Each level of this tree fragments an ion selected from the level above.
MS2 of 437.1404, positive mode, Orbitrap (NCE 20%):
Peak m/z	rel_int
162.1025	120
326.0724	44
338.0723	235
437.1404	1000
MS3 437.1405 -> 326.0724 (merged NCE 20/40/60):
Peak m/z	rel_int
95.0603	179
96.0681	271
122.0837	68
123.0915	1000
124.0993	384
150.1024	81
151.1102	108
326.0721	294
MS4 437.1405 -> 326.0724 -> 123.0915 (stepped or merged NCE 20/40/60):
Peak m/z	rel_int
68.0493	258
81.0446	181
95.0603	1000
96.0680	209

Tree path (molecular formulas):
C20H26ClN4O3S+ -(C6H9NO)-> C14H17ClN3O2S+ -(C7H6ClNO2S)-> C7H11N2+
1. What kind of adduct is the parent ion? [M+H]+
2. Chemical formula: C20H25ClN4O3S
3. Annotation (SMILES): CCn1c(CNC(=O)C2CCC2)nc2c1CN(S(=O)(=O)c1ccc(Cl)cc1)CC2
